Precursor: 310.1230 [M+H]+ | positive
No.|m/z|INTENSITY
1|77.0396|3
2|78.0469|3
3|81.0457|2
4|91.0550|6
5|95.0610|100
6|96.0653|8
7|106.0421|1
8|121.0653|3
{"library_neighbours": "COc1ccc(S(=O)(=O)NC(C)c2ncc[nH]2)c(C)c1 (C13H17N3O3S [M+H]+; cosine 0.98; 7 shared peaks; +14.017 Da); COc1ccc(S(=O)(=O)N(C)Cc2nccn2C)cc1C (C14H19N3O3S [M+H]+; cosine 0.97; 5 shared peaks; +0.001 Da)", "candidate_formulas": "C14H19N3O3S (+3.3 ppm), C12H16FN7S (-4.8 ppm), C15H20NO4P (+8.8 ppm); 39 CHNOPSFCl formulas within 10 ppm", "formula": "C14H19N3O3S", "fragments": "95.0610 C5H7N2+, 91.0550 C7H7+, 77.0396 C6H5+", "smiles": "COc1ccc(S(=O)(=O)N(C)Cc2nccn2C)c(C)c1", "name": "4-methoxy-N,2-dimethyl-N-[(1-methyl-1H-imidazol-2-yl)methyl]benzene-1-sulfonamide", "instrument": "Bruker timsTOF Pro 2", "collision_energy": "60 eV", "ccs": "170.2"}
